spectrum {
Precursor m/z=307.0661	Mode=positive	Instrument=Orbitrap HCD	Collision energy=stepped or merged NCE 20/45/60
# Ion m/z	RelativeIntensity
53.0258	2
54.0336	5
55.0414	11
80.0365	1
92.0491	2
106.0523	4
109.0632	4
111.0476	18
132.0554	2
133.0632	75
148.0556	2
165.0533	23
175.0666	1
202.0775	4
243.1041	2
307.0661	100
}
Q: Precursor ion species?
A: [M+H]+
Q: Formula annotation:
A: C13H11FN4O2S
Q: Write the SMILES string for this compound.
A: c1cc(NS(=O)(=O)c2ccc3nnc(C)n3c2)ccc1F
